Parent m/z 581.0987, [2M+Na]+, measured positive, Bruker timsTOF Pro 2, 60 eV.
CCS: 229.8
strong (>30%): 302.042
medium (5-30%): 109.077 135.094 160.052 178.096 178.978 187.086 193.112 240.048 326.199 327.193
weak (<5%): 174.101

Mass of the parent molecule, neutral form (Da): 279.0541
Neutral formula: C11H12F3NO2S
SMILES: c1(C(F)(F)F)cscc1C(=O)N1CC(CCO)C1
